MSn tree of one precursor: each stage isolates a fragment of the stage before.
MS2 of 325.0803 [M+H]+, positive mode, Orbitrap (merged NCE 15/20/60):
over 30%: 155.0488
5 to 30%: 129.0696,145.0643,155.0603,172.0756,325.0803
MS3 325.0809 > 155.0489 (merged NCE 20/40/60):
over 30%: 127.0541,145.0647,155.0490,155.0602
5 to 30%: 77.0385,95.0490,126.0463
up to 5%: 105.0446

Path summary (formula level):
C18H14FN2OS+ -(C7H7FN2S)-> C11H7O+
- What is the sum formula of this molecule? C18H13FN2OS
- Annotation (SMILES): O=C(NC(=S)Nc1ccccc1F)c1ccc2ccccc2c1
